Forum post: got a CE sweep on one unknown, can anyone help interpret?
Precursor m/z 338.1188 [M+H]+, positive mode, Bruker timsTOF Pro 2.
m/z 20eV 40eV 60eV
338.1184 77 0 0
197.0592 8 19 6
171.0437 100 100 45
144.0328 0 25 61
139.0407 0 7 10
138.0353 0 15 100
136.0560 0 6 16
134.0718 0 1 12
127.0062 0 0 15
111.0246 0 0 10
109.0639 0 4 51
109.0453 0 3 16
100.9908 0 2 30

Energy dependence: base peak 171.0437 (C6H8ClN4+) at low CE -> 138.0353 (C7H5FNO+) at high CE.
List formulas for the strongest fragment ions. 197.0592 C8H10ClN4+; 171.0437 C6H8ClN4+; 138.0353 C7H5FNO+; 136.0560 C8H7FN+; 134.0718 C7H8N3+; 109.0639 C7H9O+; 109.0453 C7H6F+. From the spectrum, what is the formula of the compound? C15H17ClFN5O. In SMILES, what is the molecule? COc1cc(F)ccc1N1CCN(c2ncnc(N)c2Cl)CC1.
